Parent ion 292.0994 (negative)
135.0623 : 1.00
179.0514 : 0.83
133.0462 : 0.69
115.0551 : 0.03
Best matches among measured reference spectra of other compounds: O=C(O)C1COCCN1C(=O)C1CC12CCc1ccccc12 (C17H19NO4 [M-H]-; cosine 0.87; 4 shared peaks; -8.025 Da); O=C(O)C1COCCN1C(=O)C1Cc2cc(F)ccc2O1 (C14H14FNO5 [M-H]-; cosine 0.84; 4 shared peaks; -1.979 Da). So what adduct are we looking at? [M-H]-. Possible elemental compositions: C15H16FNO4 (+1.2 ppm), C12H17F2NO5 (-2.7 ppm), C10H16F5NO3 (+5.6 ppm), C16H17F2NS (+5.8 ppm), C15H17ClFN3 (-9.6 ppm); 30 CHNOPSFCl formulas within 10 ppm. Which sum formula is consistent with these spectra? C15H16FNO4. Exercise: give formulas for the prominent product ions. 135.0623 C9H8F-; 133.0462 C9H6F-; 115.0551 C9H7-. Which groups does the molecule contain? carboxylic acid; amide; benzene ring; morpholine; aryl fluoride. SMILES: O=C(O)C1COCCN1C(=O)C1CC1c1ccc(F)cc1. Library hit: 4-[2-(4-fluorophenyl)cyclopropanecarbonyl]morpholine-3-carboxylic acid. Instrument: Bruker timsTOF Pro 2. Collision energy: 40 eV. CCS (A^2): 166.0.
